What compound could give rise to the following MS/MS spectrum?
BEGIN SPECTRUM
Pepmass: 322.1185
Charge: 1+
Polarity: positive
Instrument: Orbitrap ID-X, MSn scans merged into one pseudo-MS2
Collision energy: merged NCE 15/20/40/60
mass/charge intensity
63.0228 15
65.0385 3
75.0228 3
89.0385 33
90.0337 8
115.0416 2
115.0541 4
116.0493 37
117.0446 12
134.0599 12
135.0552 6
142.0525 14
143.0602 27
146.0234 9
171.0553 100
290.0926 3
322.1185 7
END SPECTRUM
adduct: [M+H]+
fragments: 171.0553 C10H7N2O+, 146.0234 C8H4NO2+, 143.0602 C9H7N2+, 142.0525 C9H6N2+, 134.0599 C8H8NO+, 90.0337 C6H4N+, 89.0385 C7H5+
formula: C18H15N3O3
groups: ester; amide; methoxy; benzene ring; pyrazole
smiles: c1cc(C(=O)Nc2ccccc2C(=O)OC)ccc1-n1cccn1
name: methyl 2-[4-(1H-pyrazol-1-yl)benzamido]benzoate
